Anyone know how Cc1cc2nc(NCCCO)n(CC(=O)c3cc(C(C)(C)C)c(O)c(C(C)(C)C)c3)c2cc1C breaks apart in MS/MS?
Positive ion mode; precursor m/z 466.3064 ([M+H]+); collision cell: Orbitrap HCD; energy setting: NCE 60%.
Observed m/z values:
strong (>30%): 466.3060 [C28H40N3O3+] 233.1534 [C15H21O2+] 202.1339 [C12H16N3+] 175.1104 [C10H13N3+] 175.0867 174.1026 [C10H12N3+] 161.0946 [C9H11N3+] 147.0916 [C9H11N2+]
